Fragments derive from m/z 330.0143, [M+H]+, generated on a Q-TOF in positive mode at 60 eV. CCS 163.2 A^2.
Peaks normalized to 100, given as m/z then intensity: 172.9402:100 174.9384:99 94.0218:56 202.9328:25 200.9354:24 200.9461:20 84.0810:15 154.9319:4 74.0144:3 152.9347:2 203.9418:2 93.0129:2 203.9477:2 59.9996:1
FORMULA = C13H13BrFNO3
SMILES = O=C(O)C1CCCCN1C(=O)c1ccc(Br)c(F)c1
